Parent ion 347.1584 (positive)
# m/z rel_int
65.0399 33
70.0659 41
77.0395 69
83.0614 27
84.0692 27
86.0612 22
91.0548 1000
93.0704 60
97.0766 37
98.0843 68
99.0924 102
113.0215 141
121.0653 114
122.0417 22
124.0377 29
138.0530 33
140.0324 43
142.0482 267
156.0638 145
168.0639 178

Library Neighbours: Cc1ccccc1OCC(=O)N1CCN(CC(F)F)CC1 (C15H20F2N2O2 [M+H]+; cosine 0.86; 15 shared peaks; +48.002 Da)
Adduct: [M+H]+
Formula: C16H21F3N2O3
Precursor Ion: C16H22F3N2O3+
Smiles: Cc1ccccc1OCC(=O)N1CCN(CC(O)C(F)(F)F)CC1
Name: 2-(2-methylphenoxy)-1-[4-(3,3,3-trifluoro-2-hydroxypropyl)piperazin-1-yl]ethan-1-one
Instrument: Bruker timsTOF Pro 2
Collision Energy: 60 eV
Ccs: 174.5
